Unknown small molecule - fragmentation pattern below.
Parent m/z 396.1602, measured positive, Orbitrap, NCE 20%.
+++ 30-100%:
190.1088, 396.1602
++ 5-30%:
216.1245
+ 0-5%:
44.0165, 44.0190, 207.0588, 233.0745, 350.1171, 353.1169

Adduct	[M+H]+
Formula	C19H21N7OS
Smiles	COc1cccc2sc(N3CCN(c4nc(C)nc5c4cnn5C)CC3)nc12
Name	2-(4-{1,6-dimethyl-1H-pyrazolo[3,4-d]pyrimidin-4-yl}piperazin-1-yl)-4-methoxy-1,3-benzothiazole
